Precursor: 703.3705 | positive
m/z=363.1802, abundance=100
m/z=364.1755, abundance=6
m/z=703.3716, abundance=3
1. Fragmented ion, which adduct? [2M+Na]+
2. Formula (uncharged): C19H24N4O2
3. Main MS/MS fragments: 363.1802 C19H24N4NaO2+
4. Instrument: Bruker timsTOF Pro 2
5. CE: 20 eV
6. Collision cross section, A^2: 267.3
